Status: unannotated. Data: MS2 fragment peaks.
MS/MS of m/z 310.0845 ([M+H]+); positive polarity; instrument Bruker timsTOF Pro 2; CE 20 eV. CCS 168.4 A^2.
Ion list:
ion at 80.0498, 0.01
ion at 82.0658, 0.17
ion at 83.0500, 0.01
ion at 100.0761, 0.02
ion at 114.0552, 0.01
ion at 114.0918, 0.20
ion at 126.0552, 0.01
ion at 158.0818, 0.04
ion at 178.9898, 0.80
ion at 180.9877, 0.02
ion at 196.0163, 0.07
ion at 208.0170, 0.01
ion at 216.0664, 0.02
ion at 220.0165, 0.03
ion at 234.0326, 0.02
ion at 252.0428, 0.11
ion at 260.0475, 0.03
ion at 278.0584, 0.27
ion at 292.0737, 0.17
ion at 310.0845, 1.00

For [M+H]+ the neutral molecule weighs 310.0845 - 1.0073 = 309.0772.
Formula: C15H16ClNO4, +1.4 ppm, RDBE 8 (one of 56 candidates at 10 ppm).
Sub-formulas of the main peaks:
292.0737 C15H15ClNO3+, loss of water (H2O)
278.0584 C14H13ClNO3+, loss of methanol (CH4O)
252.0428 C12H11ClNO3+, loss of C3H6O
220.0165 C11H7ClNO2+, loss of C4H10O2
196.0163 C9H7ClNO2+, loss of C6H10O2
178.9898 C9H4ClO2+, loss of C6H13NO2
158.0818 C7H12NO3+, loss of C8H5ClO
114.0918 C6H12NO+, loss of C9H5ClO3
82.0658 C5H8N+, loss of C10H9ClO4
Portions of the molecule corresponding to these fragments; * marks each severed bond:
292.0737 *CC1CC(OC)CN1C(=O)c1oc2ccccc2c1Cl
196.0163 *N(*)C(=O)c1oc2ccccc2c1Cl
178.9898 *C(=O)c1oc2ccccc2c1Cl
158.0818 *C(=O)N1CC(OC)CC1CO
Confirmed: COC1CC(CO)N(C(=O)c2oc3ccccc3c2Cl)C1 (C15H16ClNO4).
